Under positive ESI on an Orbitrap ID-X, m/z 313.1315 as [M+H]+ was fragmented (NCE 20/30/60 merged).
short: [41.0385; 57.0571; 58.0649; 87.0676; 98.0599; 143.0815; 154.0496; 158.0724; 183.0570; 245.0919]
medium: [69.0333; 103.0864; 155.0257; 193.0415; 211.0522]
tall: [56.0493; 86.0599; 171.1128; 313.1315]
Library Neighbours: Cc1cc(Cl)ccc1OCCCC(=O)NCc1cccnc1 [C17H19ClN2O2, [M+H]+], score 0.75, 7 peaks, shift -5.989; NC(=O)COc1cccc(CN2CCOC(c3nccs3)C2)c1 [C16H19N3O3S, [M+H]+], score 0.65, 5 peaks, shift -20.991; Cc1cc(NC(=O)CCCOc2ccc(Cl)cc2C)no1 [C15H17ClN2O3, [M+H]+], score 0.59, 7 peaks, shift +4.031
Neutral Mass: 312.1241
Candidate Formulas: C15H21ClN2O3 (+0.5 ppm), C14H13FN8 (-1.6 ppm), C9H16N10OS (+4.2 ppm), C13H20N4O3S (-4.4 ppm); 19 CHNOPSFCl formulas within 5 ppm
Formula: C15H21ClN2O3
Precursor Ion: C15H22ClN2O3+
Fragments: 171.1128 C8H15N2O2+; 86.0599 C4H8NO+; 56.0493 C3H6N+
Groups: amide, benzene ring, morpholine, aryl chloride
Smiles: Cc1cc(Cl)ccc1OCCCC(=O)NN1CCOCC1
